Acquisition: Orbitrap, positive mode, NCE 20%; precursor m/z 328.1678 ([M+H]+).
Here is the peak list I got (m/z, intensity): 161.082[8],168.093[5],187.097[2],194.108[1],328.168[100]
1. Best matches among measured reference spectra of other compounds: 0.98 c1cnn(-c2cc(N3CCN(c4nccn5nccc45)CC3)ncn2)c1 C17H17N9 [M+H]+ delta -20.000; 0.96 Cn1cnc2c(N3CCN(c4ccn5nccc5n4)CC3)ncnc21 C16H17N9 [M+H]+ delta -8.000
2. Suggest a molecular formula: C16H18FN7
3. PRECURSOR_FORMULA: C16H19FN7+
4. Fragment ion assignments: 168.093 C8H11FN3+; 161.082 C8H9N4+
5. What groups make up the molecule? piperazine; pyrimidine; aryl fluoride
6. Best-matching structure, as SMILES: CCc1ncnc(N2CCN(c3ncnc4cc[nH]c34)CC2)c1F
